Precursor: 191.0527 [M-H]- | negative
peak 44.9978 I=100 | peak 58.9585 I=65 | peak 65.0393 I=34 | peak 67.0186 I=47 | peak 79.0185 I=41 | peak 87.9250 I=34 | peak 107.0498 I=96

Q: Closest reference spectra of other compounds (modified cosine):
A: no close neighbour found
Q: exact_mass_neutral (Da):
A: 192.0598
Q: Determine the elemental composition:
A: C8H10F2O3
Q: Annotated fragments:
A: 107.0498 C7H7O-, 67.0186 C4H3O-, 44.9978 CHO2-
Q: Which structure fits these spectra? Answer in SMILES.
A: CC1(C(=O)O)CCOC12CC2(F)F
Q: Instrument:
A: Orbitrap ID-X
Q: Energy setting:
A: 60% (normalized)
